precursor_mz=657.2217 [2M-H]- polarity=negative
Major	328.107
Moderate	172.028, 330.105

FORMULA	C14H20ClN3O4
FRAGMENTS	328.107 C14H19ClN3O4-, 172.028 C6H7ClN3O-
SMILES	Cc1c(Cl)c(C(=O)NCC(C(=O)O)C2CCOCC2)nn1C
INSTRUMENT	Bruker timsTOF Pro 2
COLLISION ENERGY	stepped 20/40/60 eV
CCS	242.5
